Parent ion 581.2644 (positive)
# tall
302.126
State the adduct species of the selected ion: [2M+Na]+. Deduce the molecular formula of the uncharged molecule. C17H17N3O. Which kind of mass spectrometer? Bruker timsTOF Pro 2. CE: stepped 20/40/60 eV. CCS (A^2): 241.9.
